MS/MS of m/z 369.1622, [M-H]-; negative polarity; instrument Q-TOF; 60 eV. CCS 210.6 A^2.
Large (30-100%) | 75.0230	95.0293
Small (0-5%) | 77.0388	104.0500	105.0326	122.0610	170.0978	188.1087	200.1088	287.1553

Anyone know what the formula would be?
C21H23FN2O3
Best-matching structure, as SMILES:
O=C(NC(C(=O)O)c1ccccc1)C1CCCN(Cc2cccc(F)c2)C1
